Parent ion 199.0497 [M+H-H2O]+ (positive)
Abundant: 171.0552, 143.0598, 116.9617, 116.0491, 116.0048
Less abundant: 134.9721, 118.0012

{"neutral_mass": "216.0535", "formula": "C11H8N2O3", "fragments": "171.0552 C10H7N2O+; 143.0598 C9H7N2+", "groups": "carboxylic acid; pyridine", "smiles": "O=C(O)c1ccc(-c2ccccn2)[nH]c1=O", "instrument": "Orbitrap ID-X", "collision_energy": "NCE 30%"}
